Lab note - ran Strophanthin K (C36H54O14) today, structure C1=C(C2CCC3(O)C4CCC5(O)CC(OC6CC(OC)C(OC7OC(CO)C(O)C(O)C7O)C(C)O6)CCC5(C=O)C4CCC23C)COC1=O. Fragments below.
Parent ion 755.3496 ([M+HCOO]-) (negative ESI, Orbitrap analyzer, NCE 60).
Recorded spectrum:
59.0134 -> 0.19 C2H3O2-, 71.0135 -> 1.00 C3H3O2-, 73.0291 -> 0.35 C3H5O2-, 83.0134 -> 0.15 C4H3O2-, 85.0291 -> 0.92 C4H5O2-, 95.0135 -> 0.14 C5H3O2-, 101.0241 -> 0.60 C4H5O3-, 113.0241 -> 0.42 C5H5O3-
